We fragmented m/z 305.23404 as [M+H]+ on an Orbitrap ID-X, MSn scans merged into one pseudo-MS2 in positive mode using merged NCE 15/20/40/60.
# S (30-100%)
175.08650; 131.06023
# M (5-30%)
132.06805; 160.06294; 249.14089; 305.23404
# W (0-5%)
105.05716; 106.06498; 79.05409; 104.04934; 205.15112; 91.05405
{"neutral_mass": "304.2263", "formula": "C17H28N4O", "class": "Benzimidazoles", "smiles": "Cn1c(=O)n(C)c2ccc(CNCCCN(CC)CC)cc21"}
